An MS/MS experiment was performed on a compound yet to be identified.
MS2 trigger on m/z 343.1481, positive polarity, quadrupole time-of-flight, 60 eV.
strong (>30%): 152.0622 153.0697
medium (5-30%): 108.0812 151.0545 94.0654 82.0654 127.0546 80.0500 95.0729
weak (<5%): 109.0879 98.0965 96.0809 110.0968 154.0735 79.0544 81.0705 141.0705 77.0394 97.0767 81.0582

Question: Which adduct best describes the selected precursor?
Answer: [M+H]+
Question: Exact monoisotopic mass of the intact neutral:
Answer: 342.1402
Question: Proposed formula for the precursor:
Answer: C19H23N2O2S+
Question: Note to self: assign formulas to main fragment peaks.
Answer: 153.0697 C12H9+, 152.0622 C12H8+, 151.0545 C12H7+, 108.0812 C7H10N+, 94.0654 C6H8N+
Question: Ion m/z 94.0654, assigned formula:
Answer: C6H8N+
Question: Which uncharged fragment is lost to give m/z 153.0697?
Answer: C7H14N2O2S
Question: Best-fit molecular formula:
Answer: C19H22N2O2S
Question: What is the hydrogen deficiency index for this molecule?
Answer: 10
Question: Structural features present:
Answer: secondary amine; sulfonamide; benzene ring; piperidine
Question: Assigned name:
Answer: N-{6-azaspiro[2.5]octan-1-yl}-[1,1'-biphenyl]-4-sulfonamide
Question: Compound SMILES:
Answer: C1CNCCC12CC2NS(=O)(=O)c1ccc(-c2ccccc2)cc1
